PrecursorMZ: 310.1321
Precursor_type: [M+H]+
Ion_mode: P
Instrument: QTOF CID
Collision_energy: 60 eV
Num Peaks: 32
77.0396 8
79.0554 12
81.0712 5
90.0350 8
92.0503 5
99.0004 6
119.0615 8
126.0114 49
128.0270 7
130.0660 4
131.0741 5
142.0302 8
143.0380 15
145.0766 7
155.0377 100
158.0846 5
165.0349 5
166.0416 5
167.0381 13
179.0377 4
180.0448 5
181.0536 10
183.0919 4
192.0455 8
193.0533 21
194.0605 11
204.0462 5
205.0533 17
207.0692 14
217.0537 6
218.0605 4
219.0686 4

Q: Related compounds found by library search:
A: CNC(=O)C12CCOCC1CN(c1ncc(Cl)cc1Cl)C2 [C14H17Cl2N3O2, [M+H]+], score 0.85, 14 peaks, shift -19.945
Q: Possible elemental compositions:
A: C15H20ClN3O2 (+1.4 ppm), C8H16F5N5O2 (+7.8 ppm), C18H16FN3O (-9.4 ppm); 33 CHNOPSFCl formulas within 10 ppm
Q: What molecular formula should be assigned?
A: C15H20ClN3O2
Q: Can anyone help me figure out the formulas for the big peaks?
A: 207.0692 C11H12ClN2+; 205.0533 C11H10ClN2+; 193.0533 C10H10ClN2+; 167.0381 C8H8ClN2+; 155.0377 C7H8ClN2+; 143.0380 C6H8ClN2+; 126.0114 C6H5ClN+; 79.0554 C6H7+
Q: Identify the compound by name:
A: (3aR,7aR)-2-(3-chloro-4-methylpyridin-2-yl)-N-methyl-octahydropyrano[3,4-c]pyrrole-7a-carboxamide
Q: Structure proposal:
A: CNC(=O)C12CCOCC1CN(c1nccc(C)c1Cl)C2
